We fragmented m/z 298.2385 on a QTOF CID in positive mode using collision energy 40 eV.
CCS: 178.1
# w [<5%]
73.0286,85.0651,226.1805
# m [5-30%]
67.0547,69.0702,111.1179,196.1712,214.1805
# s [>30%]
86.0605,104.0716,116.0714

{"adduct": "[M+H]+", "formula": "C17H31NO3", "name": "N-(2,6-dimethylcyclohexyl)-N-methyl-3-(oxan-4-yloxy)propanamide", "smiles": "C1(C)CCCC(C)C1N(C)C(=O)CCOC1CCOCC1"}
